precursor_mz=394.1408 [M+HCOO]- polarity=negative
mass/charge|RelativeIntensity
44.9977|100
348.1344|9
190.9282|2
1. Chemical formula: C20H19N3O3
2. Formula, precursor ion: C21H20N3O5-
3. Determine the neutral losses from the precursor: CH2O2 (formic acid from the adduct) to 348.1344
4. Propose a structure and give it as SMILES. Cn1nccc1-c1ccc(CCNC(=O)c2ccc3c(c2)OCO3)cc1
5. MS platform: Orbitrap ID-X
6. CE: 20% (normalized)
